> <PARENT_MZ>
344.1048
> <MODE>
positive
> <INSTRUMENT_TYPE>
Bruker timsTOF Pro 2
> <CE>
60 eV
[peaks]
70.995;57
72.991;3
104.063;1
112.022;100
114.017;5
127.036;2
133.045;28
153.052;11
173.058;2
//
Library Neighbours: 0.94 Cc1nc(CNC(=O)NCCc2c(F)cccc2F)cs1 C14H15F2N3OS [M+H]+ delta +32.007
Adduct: [M+H]+
Candidate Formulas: C9H16ClF2N7O3 (+1.2 ppm), C14H19Cl2N5O (+2.5 ppm), C20H13F4N (-2.6 ppm), C15H16F3N3OS (+2.6 ppm); 81 CHNOPSFCl formulas within 10 ppm
Formula: C15H16F3N3OS
Precursor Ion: C15H17F3N3OS+
Fragments: 153.052 C9H7F2+; 133.045 C9H6F+; 112.022 C5H6NS+
Smiles: Cc1nc(CNC(=O)NC(C)c2ccccc2C(F)(F)F)cs1
